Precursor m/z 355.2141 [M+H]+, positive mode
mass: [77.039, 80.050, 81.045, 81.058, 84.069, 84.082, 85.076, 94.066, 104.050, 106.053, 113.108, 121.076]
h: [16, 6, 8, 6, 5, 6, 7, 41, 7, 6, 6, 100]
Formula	C20H26N4O2
Smiles	C1CN(C(=O)C2CCc3[nH]ncc3C2)CCN1CCOc1ccccc1
Instrument	Bruker timsTOF Pro 2
Collision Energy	60 eV
Ccs	198.8
